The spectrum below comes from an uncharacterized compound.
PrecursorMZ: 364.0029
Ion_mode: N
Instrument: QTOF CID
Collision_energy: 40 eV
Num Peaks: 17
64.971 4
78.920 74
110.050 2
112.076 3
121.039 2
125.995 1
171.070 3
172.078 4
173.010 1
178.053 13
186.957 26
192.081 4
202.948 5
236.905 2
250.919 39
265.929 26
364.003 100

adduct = [M-H]-
neutral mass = 365.0097
precursor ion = C13H16BrFNO3S-
fragments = 265.929 C7H6BrFNO2S-, 250.919 C7H5BrFO2S-, 186.957 C7H5BrF-, 178.053 C6H12NO3S-, 78.920 Br-, 64.971 HO2S-
diagnostic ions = 78.920 = bromide
formula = C13H17BrFNO3S
rdbe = 5
groups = sulfonamide; benzene ring; aryl fluoride; aryl bromide
smiles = CCC1OCCC1NS(=O)(=O)c1cc(Br)c(F)cc1C
